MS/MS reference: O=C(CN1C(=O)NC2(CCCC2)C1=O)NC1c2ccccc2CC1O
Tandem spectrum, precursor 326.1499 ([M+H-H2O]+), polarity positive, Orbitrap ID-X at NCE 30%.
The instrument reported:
115.0540(51) C9H7+;132.0805(21) C9H10N+;133.0646(100) C9H9O+;139.0864(9) C7H11N2O+;151.0865(2) C8H11N2O+;167.0815(11) C8H11N2O2+;185.0921(12);194.0925(38) C9H12N3O2+;326.1507(14) C18H20N3O3+
